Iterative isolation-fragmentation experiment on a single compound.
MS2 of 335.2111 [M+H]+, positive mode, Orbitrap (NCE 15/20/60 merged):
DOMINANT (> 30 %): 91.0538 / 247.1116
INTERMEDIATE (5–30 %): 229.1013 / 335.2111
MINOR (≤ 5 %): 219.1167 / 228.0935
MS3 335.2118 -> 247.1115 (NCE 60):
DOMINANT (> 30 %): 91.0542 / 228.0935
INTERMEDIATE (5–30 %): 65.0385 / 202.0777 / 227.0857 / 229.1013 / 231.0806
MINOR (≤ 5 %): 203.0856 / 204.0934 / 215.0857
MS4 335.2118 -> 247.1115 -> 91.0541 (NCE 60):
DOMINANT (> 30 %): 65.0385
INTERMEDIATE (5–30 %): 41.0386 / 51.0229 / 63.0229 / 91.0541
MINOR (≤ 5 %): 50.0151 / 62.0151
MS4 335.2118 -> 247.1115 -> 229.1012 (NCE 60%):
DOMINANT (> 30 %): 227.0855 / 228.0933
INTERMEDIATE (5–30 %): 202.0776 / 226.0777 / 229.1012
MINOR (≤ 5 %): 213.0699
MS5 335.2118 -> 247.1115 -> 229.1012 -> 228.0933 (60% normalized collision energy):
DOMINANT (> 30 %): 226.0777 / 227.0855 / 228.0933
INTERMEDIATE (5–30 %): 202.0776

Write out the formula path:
C22H27N2O+ -(C4H12N2)-> C18H15O+ -(C11H8O)-> C7H7+
C22H27N2O+ -(C4H12N2)-> C18H15O+ -(H2O)-> C18H13+ -(H)-> C18H12+
1. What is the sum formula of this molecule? C22H26N2O
2. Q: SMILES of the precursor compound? N(C)(C)CCNCc1c(OCc2ccccc2)ccc2ccccc12
